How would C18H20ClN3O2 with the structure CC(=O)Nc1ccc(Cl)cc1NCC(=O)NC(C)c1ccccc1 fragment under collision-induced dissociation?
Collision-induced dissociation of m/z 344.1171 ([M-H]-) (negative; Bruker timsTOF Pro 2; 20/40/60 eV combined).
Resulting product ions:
302.107 100
344.118 55
181.017 34
151.007 30
179.038 23
326.108 19
